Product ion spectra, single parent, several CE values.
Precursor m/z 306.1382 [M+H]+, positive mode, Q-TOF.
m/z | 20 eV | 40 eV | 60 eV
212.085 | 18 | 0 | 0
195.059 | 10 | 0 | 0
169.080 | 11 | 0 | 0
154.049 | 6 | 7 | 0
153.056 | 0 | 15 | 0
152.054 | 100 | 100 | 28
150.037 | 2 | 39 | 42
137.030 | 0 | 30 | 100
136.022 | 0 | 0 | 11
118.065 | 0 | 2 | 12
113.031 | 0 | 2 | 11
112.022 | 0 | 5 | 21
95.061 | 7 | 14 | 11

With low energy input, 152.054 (C8H10NS+) is the prominent product ion; with high energy input, 137.030 (C7H7NS+) is.
Fragments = 212.085 C9H14N3OS+; 169.080 C8H13N2S+; 152.054 C8H10NS+; 150.037 C8H8NS+; 137.030 C7H7NS+; 136.022 C7H6NS+; 113.031 C5H7NS+; 112.022 C5H6NS+
Formula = C14H19N5OS
Smiles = Cc1csc(C(NC(=O)NCc2c[nH]nc2C)C2CC2)n1
Name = 3-[cyclopropyl(4-methyl-1,3-thiazol-2-yl)methyl]-1-[(3-methyl-1H-pyrazol-4-yl)methyl]urea
